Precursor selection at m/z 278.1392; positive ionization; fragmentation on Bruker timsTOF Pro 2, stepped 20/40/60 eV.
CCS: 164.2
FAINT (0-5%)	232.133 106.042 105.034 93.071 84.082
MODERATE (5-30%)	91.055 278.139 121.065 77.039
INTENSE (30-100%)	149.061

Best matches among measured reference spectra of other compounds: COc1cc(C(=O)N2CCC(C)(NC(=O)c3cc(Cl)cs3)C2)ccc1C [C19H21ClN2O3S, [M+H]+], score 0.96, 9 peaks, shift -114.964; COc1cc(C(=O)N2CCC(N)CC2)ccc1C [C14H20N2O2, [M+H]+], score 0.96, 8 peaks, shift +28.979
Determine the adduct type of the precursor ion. [M+H]+
Exact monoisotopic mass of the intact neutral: 277.1314
Which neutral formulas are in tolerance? C15H19NO4 (+1.9 ppm), C8H16F5N5 (-2.4 ppm), C13H24FNS2 (-5.4 ppm), C9H20N5O3P (+5.6 ppm), C8H16FN7O3 (+7.4 ppm); 15 CHNOPSFCl formulas within 10 ppm
Elemental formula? C15H19NO4
Major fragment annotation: 149.061 C9H9O2+, 121.065 C8H9O+, 91.055 C7H7+
Neutral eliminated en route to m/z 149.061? C6H11NO2
Which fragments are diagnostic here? 105.034 = benzoyl, 77.039 = phenyl
What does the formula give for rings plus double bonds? 7
Identified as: 1-(3-methoxy-4-methylbenzoyl)-3-methylpyrrolidine-3-carboxylic acid
SMILES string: COc1cc(C(=O)N2CCC(C)(C(=O)O)C2)ccc1C
